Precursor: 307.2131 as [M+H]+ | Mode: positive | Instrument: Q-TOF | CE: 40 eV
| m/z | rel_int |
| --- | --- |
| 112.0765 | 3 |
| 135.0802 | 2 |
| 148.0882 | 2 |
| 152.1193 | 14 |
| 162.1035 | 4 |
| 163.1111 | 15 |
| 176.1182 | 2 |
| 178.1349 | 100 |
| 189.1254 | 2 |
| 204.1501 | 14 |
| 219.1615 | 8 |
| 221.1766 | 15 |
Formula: C16H26N4O2
Smiles: Cc1cc(C(C)C)nc(N2CCN(C(=O)C(C)(C)O)CC2)n1
